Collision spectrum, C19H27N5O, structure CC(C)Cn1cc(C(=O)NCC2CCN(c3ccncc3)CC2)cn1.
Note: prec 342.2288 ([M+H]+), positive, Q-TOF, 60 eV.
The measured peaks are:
95.024, 100
107.061, 23
108.069, 14
151.087, 11
79.042, 11
298.167, 11
161.108, 10
175.124, 9
133.077, 8
121.077, 5
147.092, 4
120.069, 4
192.150, 4
218.129, 3
119.061, 3
93.058, 3
106.066, 3
94.053, 3
